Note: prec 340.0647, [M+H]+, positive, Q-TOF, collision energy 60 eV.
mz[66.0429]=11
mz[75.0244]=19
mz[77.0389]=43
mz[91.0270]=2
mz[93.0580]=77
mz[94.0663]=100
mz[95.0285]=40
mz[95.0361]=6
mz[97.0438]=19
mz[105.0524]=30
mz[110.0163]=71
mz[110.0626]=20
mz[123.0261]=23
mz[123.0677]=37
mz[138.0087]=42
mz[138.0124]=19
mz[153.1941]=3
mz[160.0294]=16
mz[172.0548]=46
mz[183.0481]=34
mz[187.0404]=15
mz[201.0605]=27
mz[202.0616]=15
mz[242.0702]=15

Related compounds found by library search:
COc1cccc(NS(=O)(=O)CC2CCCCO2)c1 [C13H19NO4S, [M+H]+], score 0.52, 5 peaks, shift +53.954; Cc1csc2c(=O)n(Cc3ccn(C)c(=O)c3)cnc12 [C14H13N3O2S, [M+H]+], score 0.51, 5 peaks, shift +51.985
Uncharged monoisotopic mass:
339.0577
Which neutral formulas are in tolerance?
C15H14FNO5S (-0.7 ppm), C10H18ClN5O2S2 (-4.8 ppm), C9H16F3NO7S (-7.5 ppm), C7H14F4N5O2PS (+9.5 ppm), C11H18NO7PS (+9.6 ppm); 99 CHNOPSFCl formulas within 10 ppm
Molecular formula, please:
C15H14FNO5S
Propose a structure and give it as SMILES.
c1cc(NS(=O)(=O)c2cc(F)ccc2C(=O)OC)cc(OC)c1
Common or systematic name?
methyl 4-fluoro-2-[(3-methoxyphenyl)sulfamoyl]benzoate
